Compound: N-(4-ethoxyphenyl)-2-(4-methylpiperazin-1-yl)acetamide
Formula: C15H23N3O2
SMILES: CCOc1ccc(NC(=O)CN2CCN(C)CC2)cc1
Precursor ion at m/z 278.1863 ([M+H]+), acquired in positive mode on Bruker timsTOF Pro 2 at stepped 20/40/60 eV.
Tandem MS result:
strong (>30%): 70.065 113.108 278.187
medium (5-30%): 98.084
CCS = 172.3
